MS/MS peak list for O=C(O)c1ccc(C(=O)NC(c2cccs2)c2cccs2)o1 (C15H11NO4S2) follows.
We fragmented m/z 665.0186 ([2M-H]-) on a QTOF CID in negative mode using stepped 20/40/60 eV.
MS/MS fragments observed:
m/z	интенсивность	отнесение
109.0170	12	C5H3NO2-
110.0243	3	C5H4NO2-
194.9944	3
244.0260	4	C13H10NS2-
246.0061	23
288.0166	83	C14H10NO2S2-
332.0065	100	C15H10NO4S2-
CCS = 245.0
